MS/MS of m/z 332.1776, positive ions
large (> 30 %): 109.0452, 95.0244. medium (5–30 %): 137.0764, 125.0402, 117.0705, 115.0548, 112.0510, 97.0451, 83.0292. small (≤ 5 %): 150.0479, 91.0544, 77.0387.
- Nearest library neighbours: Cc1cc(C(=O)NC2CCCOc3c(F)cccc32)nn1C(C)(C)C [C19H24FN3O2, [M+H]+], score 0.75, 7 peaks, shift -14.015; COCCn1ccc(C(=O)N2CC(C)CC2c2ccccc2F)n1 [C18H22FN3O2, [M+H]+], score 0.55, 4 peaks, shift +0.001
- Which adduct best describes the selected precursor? [M+H]+
- Chemical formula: C18H22FN3O2
- Proposed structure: CC(C)(C)n1cc(C(=O)NC2CCCOc3ccc(F)cc32)cn1
- MS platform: Bruker timsTOF Pro 2
- Collision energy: 60 eV
- CCS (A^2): 184.4
